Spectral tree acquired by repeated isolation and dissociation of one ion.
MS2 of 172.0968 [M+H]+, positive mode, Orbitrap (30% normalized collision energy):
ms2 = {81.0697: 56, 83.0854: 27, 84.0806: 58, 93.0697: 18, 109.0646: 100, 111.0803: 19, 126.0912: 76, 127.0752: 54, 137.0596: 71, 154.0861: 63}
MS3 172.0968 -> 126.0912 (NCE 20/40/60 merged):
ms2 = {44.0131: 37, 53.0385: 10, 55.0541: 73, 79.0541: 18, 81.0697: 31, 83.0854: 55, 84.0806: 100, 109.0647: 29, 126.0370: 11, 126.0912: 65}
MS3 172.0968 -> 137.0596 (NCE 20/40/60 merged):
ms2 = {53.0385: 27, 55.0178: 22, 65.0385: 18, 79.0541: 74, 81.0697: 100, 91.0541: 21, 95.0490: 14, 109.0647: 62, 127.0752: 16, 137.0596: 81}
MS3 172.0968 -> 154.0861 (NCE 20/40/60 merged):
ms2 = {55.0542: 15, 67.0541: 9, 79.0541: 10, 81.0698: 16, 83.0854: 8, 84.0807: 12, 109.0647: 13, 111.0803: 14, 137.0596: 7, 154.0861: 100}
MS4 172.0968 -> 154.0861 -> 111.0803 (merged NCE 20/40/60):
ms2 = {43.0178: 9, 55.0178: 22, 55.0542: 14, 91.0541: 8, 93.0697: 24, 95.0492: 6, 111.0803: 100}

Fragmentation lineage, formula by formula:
C8H14NO3+ -(CH2O2)-> C7H12NO+
C8H14NO3+ -(H5NO)-> C8H9O2+
C8H14NO3+ -(H2O)-> C8H12NO2+ -(CHNO)-> C7H11O+
Composition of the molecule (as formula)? C8H13NO3. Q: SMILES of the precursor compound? CC1(CCC(=O)O)CCC(=O)N1.
